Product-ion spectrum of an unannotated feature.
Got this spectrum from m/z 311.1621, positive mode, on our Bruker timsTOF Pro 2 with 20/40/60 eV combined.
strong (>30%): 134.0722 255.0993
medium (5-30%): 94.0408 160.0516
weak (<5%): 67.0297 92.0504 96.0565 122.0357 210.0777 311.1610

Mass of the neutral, [M+H]+ basis: 311.1621 - 1.0073 = 310.1548 Da
Elemental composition C16H18N6O (+2.0 ppm, RDBE 11), picked from 33 formulas within 10 ppm.
Observed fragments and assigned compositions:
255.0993 C12H11N6O+, loss of butene (C4H8)
160.0516 C8H6N3O+, loss of C8H13N3
134.0722 C7H8N3+, loss of C9H11N3O
122.0357 C5H4N3O+, loss of C11H15N3
94.0408 C4H4N3+, loss of C12H15N3O
Give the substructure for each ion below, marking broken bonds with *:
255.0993 *n1c(NC(=O)c2nccnc2N)nc2ccccc21
160.0516 *C(=O)Nc1nc2ccccc2n1*
134.0722 *Nc1nc2ccccc2n1*
122.0357 *C(=O)c1nccnc1N
Spectrum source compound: CC(C)(C)n1c(NC(=O)c2nccnc2N)nc2ccccc21, C16H18N6O.
